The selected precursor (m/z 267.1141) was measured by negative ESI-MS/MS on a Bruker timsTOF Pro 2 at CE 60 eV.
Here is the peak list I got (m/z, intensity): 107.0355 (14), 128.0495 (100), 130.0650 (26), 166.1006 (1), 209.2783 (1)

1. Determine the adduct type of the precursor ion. [M-H]-
2. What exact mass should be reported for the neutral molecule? 268.1212
3. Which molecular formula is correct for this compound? C16H16N2O2
4. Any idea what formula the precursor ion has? C16H15N2O2-
5. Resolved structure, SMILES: C(=O)(c1c[nH]c(C)cc1=O)N1CCCc2ccccc21
